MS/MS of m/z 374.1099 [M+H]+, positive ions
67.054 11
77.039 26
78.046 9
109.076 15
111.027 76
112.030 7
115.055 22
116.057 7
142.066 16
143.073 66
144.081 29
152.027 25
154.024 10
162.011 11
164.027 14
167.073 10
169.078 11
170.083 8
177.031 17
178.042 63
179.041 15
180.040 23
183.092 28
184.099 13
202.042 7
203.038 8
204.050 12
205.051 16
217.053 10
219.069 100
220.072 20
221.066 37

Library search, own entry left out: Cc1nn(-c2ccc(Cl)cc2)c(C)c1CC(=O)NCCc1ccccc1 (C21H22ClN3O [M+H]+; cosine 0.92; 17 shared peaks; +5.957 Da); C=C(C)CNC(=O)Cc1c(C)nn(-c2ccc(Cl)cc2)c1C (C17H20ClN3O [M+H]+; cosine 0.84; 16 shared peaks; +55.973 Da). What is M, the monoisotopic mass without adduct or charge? 373.1016. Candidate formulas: C18H25Cl2NOS (-2.1 ppm), C13H19ClF3N3O4 (+2.7 ppm), C19H20ClN3OS (+2.8 ppm), C15H20ClN3O6 (-3.9 ppm), C14H14F3N5O4 (+7.6 ppm); 118 CHNOPSFCl formulas within 10 ppm. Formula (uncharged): C19H20ClN3OS. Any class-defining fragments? 77.039 = phenyl. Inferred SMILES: Cc1nn(-c2ccc(Cl)cc2)c(C)c1CC(=O)NCCc1cccs1. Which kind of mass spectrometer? Bruker timsTOF Pro 2. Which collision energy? 60 eV. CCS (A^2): 194.0.
